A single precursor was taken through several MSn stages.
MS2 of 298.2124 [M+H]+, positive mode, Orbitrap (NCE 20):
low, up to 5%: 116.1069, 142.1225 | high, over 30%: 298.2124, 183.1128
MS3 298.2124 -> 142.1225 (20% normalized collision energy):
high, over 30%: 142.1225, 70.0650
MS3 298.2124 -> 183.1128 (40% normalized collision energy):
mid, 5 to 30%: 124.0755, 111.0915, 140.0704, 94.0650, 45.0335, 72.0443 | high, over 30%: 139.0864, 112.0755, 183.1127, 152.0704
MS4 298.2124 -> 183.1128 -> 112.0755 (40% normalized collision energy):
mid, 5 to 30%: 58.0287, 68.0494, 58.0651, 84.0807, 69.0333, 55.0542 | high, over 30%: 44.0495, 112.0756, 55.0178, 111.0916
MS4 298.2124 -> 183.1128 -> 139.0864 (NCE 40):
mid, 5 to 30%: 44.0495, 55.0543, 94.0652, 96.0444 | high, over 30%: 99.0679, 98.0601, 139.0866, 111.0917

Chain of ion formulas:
C15H28N3O3+ -(C7H12N2O2)-> C8H16NO+
C15H28N3O3+ -(C6H13NO)-> C9H15N2O2+ -(C3H5NO)-> C6H10NO+
C15H28N3O3+ -(C6H13NO)-> C9H15N2O2+ -(C2H4O)-> C7H11N2O+
{"formula": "C15H27N3O3", "smiles": "CN1CCC(C(=O)NCCN2CCOCC2(C)C)CC1=O"}
